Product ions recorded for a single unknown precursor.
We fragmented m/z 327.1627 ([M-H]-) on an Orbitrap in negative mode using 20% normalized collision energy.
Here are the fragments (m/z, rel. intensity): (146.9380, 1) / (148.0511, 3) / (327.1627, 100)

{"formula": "C18H21FN4O", "groups": "urea, benzene ring, pyrrolidine, pyrimidine, aryl fluoride", "smiles": "CCc1ncc(NC(=O)N2CCC(Cc3ccc(F)cc3)C2)cn1", "name": "N-(2-ethylpyrimidin-5-yl)-3-[(4-fluorophenyl)methyl]pyrrolidine-1-carboxamide"}
